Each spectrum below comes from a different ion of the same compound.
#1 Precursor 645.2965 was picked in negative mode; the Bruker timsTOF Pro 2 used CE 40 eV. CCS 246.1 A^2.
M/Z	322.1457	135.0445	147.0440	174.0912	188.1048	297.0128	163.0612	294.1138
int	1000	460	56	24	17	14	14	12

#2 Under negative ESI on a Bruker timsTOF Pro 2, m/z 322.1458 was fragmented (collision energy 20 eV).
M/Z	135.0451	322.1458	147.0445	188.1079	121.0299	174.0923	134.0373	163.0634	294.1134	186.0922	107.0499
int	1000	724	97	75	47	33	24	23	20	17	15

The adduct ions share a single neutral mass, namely 323.1519 from 645.2965 as [2M-H]-, 323.1531 from 322.1458 as [M-H]-.
FORMULA: C20H21NO3
FRAGMENTS: from the [M-H]- precursor, 188.1079 C12H14NO-, 174.0923 C11H12NO-, 147.0445 C9H7O2-, 135.0451 C8H7O2-, 121.0299 C7H5O2-
SMILES: O=C(N1CCOc2ccc(O)cc2C1)C1(c2ccccc2)CCC1
